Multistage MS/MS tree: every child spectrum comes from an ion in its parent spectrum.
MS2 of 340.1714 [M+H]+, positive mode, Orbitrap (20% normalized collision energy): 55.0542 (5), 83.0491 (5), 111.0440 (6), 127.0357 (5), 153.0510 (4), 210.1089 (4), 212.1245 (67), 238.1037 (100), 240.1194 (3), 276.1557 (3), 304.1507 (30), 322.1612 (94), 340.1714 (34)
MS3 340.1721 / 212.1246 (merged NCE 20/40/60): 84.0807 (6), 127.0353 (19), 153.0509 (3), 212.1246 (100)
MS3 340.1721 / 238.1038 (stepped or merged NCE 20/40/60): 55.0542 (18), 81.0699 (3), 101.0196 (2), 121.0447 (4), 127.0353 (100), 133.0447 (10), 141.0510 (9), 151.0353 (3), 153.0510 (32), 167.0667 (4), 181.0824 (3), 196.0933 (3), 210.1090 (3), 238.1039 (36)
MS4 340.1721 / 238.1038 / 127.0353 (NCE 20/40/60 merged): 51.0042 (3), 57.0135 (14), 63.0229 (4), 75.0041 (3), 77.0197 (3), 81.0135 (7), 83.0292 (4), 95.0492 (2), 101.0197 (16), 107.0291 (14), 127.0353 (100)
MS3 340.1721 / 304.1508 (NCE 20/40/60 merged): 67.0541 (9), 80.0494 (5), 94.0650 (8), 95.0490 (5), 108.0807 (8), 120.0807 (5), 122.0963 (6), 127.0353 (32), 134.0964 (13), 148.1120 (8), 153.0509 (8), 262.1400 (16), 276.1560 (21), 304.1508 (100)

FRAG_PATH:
C18H24F2NO3+, minus C6H8O3 gives C12H16F2N+
C18H24F2NO3+, minus C5H10O2 gives C13H14F2NO+, minus C6H9NO gives C7H5F2+
C18H24F2NO3+, minus H4O2 gives C18H20F2NO+
Q: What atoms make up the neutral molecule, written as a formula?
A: C18H23F2NO3
Q: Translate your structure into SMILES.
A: O=C(C(O)C1(O)CCC1)N1CCC(Cc2cc(F)ccc2F)CC1
